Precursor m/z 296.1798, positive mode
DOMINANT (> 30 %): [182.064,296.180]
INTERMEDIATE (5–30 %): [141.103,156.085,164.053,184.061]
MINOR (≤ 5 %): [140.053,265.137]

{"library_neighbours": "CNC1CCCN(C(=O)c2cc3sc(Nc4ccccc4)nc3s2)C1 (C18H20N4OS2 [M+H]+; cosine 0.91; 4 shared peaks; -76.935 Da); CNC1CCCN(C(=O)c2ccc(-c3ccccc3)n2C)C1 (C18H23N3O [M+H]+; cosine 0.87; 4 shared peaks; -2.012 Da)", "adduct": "[M+H]+", "formula": "C15H25N3OS", "groups": "amide; secondary amine; pyrrolidine; thiazole", "smiles": "CNCC1CCN(C(=O)c2sc(C)nc2CC(C)C)C1", "name": "methyl({1-[2-methyl-4-(2-methylpropyl)-1,3-thiazole-5-carbonyl]pyrrolidin-3-yl}methyl)amine", "instrument": "Bruker timsTOF Pro 2", "collision_energy": "20 eV", "ccs": "171.7"}
